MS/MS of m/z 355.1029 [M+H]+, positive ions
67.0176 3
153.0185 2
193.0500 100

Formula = C16H18O9
Fragments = 193.0500 C10H9O4+
Smiles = C1(O)C(CO)OC(Oc2cc(O)c3c(=O)cc(C)oc3c2)C(O)C1O
Name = Undulatoside A
Reported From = Sinoadina racemosa, Pancratium biflorum and 1 more
Instrument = Orbitrap ID-X
Collision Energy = NCE 60%
